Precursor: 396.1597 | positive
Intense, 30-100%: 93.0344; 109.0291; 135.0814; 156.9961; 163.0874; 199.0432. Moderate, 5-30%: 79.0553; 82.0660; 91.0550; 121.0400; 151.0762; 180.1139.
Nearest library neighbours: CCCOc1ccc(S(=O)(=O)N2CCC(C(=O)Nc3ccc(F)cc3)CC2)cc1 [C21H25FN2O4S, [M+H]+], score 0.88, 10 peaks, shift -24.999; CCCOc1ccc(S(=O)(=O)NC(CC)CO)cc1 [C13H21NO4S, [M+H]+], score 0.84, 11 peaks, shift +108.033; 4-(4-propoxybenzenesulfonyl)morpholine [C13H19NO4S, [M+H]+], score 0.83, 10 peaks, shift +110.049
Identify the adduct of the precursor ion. [M+H]+
Which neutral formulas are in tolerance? C14H28ClF2NO7 (+0.5 ppm), C18H25N3O5S (+2.4 ppm), C20H22N5O2P (+3.3 ppm), C18H28ClF2NO2S (+6.8 ppm), C17H28F2NO3PS (+7.3 ppm); 115 CHNOPSFCl formulas within 10 ppm
Which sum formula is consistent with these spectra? C18H25N3O5S
The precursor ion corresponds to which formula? C18H26N3O5S+
Q: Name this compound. 5-methyl-5-[1-(4-propoxybenzenesulfonyl)piperidin-4-yl]imidazolidine-2,4-dione
Write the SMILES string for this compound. N1(S(=O)(=O)c2ccc(OCCC)cc2)CCC(C2(C)NC(=O)NC2=O)CC1
MS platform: Bruker timsTOF Pro 2
Which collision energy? 40 eV
Collision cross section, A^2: 195.6
